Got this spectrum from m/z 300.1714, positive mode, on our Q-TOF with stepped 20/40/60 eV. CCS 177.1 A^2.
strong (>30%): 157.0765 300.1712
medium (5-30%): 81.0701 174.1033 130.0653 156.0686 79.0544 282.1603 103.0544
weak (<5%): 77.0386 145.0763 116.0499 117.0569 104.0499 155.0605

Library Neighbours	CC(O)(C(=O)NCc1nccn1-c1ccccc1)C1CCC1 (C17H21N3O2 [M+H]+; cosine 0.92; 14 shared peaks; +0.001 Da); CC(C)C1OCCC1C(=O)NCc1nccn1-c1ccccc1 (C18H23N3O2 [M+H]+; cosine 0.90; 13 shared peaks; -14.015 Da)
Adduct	[M+H]+
Formula	C17H21N3O2
Smiles	O=C(NCc1nccn1-c1ccccc1)C1CCC(O)CC1
